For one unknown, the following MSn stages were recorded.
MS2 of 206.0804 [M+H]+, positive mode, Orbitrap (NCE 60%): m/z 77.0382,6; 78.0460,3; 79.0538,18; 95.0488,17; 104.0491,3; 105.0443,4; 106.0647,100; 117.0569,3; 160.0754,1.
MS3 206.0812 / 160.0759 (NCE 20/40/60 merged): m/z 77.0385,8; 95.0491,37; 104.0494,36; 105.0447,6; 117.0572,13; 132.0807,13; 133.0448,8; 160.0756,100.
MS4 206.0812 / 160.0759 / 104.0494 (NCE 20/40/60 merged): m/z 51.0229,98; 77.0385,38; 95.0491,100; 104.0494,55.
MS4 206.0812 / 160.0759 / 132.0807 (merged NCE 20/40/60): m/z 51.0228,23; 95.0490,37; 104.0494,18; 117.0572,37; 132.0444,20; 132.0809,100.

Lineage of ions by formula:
C11H12NO3+, minus CH2O2 gives C10H10NO+, minus C3H4O gives C7H6N+
C11H12NO3+, minus CH2O2 gives C10H10NO+, minus CO gives C9H10N+
formula: C11H11NO3
smiles: C(=O)(O)C1CC(=O)N(c2ccccc2)C1
